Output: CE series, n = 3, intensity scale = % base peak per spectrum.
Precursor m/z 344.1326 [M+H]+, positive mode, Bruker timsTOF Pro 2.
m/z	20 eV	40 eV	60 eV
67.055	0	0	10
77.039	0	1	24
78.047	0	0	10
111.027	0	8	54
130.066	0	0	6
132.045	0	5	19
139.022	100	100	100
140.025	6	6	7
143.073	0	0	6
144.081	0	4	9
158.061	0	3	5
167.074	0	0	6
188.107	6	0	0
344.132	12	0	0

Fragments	139.022 C7H7OS+, 132.045 C8H6NO+, 111.027 C6H7S+, 77.039 C6H5+
Formula	C19H21NO3S
Smiles	Cc1cc(C(=O)N2CC(CCC(=O)O)Cc3ccccc32)c(C)s1
Name	3-[1-(2,5-dimethylthiophene-3-carbonyl)-1,2,3,4-tetrahydroquinolin-3-yl]propanoic acid
